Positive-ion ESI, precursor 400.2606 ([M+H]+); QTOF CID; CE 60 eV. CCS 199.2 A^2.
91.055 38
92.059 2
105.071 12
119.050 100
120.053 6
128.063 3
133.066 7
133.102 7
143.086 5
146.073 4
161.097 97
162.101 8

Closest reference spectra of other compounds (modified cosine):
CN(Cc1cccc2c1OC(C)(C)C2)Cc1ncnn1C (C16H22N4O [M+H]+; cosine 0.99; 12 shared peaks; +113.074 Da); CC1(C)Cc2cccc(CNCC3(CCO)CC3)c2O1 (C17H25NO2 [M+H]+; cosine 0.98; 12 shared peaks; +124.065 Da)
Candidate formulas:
C23H33N3O3 (+2.8 ppm), C23H33F4N (-4.0 ppm), C15H37N5O5S (+4.5 ppm); 44 CHNOPSFCl formulas within 10 ppm
Anyone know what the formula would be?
C23H33N3O3
Peak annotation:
161.097 C11H13O+; 143.086 C11H11+; 133.102 C10H13+; 133.066 C9H9O+; 128.063 C10H8+; 119.050 C8H7O+; 105.071 C8H9+; 91.055 C7H7+
Which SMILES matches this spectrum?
c1ccc2c(c1CN1CCC(C(=O)N3CCC(C(N)=O)CC3)CC1)OC(C)(C)C2
